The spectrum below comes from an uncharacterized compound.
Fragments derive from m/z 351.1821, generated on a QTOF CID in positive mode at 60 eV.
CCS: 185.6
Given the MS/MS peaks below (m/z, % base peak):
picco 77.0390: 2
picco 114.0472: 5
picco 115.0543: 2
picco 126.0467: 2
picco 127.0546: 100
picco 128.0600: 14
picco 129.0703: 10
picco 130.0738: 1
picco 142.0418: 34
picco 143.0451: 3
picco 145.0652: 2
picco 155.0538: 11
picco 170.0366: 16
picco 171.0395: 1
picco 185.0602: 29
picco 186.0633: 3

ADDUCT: [M+H]+
FORMULA: C20H22N4O2
NAME: 1-(3-methoxynaphthalene-2-carbonyl)-3-(4-methyl-4H-1,2,4-triazol-3-yl)piperidine
SMILES: COc1cc2ccccc2cc1C(=O)N1CCCC(c2nncn2C)C1
